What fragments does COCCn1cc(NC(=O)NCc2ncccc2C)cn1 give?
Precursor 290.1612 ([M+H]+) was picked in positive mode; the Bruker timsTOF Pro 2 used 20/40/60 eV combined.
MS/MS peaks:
77.0389 [11](C6H5+)  78.0346 [3](C5H4N+)  79.0545 [13]  106.0659 [100](C7H8N+)  123.0926 [63](C7H11N2+)  142.0985 [11](C6H12N3O+)  149.0720 [34](C8H9N2O+)  168.0775 [5](C7H10N3O2+)
Collision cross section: 171.8
